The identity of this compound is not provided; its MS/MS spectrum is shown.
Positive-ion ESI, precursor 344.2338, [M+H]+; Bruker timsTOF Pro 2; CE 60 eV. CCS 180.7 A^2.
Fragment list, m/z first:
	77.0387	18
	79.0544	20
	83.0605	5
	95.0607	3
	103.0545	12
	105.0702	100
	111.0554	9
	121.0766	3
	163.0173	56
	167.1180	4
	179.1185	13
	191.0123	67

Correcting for [M+H]+, the parent compound comes out at 344.2338 - 1.0073 = 343.2265 Da.
21 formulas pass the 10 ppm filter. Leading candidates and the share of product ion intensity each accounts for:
C13H29N9S -0.4 ppm, 57%
C20H29N3O2 +1.6 ppm, 60%
C13H26FN9O +6.1 ppm, 60%
C15H27F2N7 -9.0 ppm, 57%
C16H25N9 +9.4 ppm, 57%
Coverage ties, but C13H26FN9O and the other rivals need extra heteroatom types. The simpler C20H29N3O2 is right (+1.6 ppm; RDBE 8).
What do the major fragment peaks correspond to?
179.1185 C10H15N2O+, loss of C10H15NO
167.1180 C9H15N2O+, loss of C11H15NO
111.0554 C5H7N2O+, loss of C15H23NO
105.0702 C8H9+, loss of C12H21N3O2
103.0545 C8H7+, loss of C12H23N3O2
95.0607 C5H7N2+, loss of C15H23NO2
83.0605 C4H7N2+, loss of C16H23NO2
79.0544 C6H7+, loss of C14H23N3O2
77.0387 C6H5+, loss of C14H25N3O2; phenyl
Solution: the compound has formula C20H29N3O2 and SMILES Cc1ccc(CN(CCO)CC2CCCOC2c2nccn2C)cc1.
